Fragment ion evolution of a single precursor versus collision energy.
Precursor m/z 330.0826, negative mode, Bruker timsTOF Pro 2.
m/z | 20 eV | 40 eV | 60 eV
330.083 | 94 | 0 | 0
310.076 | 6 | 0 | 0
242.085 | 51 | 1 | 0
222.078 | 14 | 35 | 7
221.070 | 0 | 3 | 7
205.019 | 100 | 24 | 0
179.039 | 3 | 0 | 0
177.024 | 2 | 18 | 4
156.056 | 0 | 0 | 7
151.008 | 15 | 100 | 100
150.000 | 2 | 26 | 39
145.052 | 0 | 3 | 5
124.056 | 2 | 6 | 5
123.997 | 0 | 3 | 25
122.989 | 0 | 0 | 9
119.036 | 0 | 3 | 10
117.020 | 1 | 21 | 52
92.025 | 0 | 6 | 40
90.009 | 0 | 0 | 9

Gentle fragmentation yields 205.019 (C8H5N4OS-) as the main ion, while stronger fragmentation makes 151.008 (C5H3N4S-) the main ion.
Adduct: [M-H]-. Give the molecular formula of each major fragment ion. 205.019 C8H5N4OS-; 177.024 C7H5N4S-; 151.008 C5H3N4S-; 117.020 C5HN4-. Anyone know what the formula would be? C15H14FN5OS. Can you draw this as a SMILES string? Cc1ccc(NC(=O)C(C)Sc2ncnc3[nH]cnc23)c(F)c1.
